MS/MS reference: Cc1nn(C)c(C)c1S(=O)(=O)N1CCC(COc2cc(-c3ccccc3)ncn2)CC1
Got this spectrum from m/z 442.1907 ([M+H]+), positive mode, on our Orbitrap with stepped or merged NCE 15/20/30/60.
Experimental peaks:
270.1270:999[C12H20N3O2S+] 173.0381:659[C6H9N2O2S+] 56.0495:166[C3H6N+] 125.0710:54 341.1064:46 94.0653:38[C6H8N+] 109.0760:22[C6H9N2+]
